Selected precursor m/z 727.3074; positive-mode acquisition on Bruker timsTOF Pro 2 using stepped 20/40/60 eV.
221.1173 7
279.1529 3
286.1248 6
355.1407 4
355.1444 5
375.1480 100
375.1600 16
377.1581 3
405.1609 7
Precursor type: [2M+Na]+
Formula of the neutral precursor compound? C18H22F2N2O3
Elemental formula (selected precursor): C36H44F4N4NaO6+
Propose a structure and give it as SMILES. c1cc(CCCC(=O)N2CCOCC2CC(F)F)cc2c1NC(=O)C2
